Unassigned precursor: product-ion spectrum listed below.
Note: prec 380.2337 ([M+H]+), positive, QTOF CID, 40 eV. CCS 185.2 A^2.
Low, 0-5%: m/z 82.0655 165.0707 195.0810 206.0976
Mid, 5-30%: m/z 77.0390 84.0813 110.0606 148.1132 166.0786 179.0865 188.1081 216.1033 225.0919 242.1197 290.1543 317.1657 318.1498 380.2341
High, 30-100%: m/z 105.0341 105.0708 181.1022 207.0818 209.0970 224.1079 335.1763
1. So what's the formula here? C23H29N3O2
2. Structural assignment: CN(C)Cc1cccc(CNC(=O)C2CCCN(C(=O)c3ccccc3)C2)c1
3. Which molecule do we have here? 1-benzoyl-N-({3-[(dimethylamino)methyl]phenyl}methyl)piperidine-3-carboxamide
